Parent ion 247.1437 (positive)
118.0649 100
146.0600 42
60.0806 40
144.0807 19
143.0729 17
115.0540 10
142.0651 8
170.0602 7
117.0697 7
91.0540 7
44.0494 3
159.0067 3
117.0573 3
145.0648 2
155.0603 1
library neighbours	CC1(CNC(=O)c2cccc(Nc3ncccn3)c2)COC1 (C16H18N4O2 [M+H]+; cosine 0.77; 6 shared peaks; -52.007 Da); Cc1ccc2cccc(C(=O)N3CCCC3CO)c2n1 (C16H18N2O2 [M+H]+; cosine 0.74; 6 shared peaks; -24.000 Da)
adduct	[M]+
formula	C14H19N2O2+
precursor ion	C14H19N2O2+
fragments	144.0807 C10H10N+; 118.0649 C8H8N+; 60.0806 C3H10N+
class	Amino acids, peptides, and analogues
smiles	C[N+](C)(C)C(Cc1c[nH]c2ccccc12)C(=O)O
name	Hypaphorine
main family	Fabaceae
instrument	Orbitrap ID-X
collision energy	NCE 60
